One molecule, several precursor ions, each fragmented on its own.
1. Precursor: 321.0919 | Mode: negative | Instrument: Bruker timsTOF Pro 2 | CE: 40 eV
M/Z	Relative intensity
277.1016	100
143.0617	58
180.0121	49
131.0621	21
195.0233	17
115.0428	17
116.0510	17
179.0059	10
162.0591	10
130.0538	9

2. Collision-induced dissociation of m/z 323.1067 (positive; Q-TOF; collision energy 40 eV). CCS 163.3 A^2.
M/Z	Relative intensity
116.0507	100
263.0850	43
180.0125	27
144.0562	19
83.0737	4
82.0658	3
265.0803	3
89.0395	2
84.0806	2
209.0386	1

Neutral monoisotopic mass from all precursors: 322.0992 from 321.0919 as [M-H]-, 322.0994 from 323.1067 as [M+H]+.
Formula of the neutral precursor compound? C15H18N2O4S. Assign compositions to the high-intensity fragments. from the [M+H]+ precursor, 263.0850 C13H15N2O2S+, 180.0125 C8H6NO2S+, 116.0507 C8H6N+, 83.0737 C5H9N+, 82.0658 C5H8N+. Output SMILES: N#CCc1cccc(S(=O)(=O)N2CCCCC2CC(=O)O)c1.
